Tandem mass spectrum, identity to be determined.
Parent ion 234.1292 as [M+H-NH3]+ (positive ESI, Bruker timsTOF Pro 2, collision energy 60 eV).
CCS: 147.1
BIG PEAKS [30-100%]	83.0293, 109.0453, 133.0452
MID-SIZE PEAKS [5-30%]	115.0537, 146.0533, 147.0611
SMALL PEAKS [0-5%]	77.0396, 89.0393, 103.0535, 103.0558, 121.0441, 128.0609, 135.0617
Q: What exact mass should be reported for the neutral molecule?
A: 250.1481
Q: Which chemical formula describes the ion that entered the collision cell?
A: C14H17FNO+
Q: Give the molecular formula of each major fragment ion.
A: 147.0611 C10H8F+; 146.0533 C10H7F+; 135.0617 C9H8F+; 133.0452 C9H6F+; 128.0609 C10H8+; 115.0537 C9H7+; 109.0453 C7H6F+; 103.0535 C8H7+
Q: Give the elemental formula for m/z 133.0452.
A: C9H6F+
Q: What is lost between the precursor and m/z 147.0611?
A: C4H9NO
Q: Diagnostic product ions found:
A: 109.0453 = fluorobenzyl
Q: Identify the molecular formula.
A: C14H19FN2O
Q: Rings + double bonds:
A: 6
Q: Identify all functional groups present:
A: amide, primary amine, benzene ring, pyrrolidine, aryl fluoride
Q: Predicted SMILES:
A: NCCC(=O)N1CCCC1Cc1cccc(F)c1
Q: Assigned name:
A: 3-amino-1-{2-[(3-fluorophenyl)methyl]pyrrolidin-1-yl}propan-1-one
